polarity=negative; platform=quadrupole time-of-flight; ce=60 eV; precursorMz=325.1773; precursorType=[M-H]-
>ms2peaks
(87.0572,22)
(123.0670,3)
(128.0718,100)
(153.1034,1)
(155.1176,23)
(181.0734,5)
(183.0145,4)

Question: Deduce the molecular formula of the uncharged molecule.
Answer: C16H26N2O5
Question: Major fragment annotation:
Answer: 181.0734 C9H11NO3-; 155.1176 C8H15N2O-; 128.0718 C6H10NO2-; 87.0572 C3H7N2O-
Question: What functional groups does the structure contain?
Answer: carboxylic acid, amide, piperidine
Question: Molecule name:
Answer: 1-{2-[N-methyl-1-(2-methyloxan-4-yl)formamido]acetyl}piperidine-3-carboxylic acid
Question: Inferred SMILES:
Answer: CC1CC(C(=O)N(C)CC(=O)N2CCCC(C(=O)O)C2)CCO1
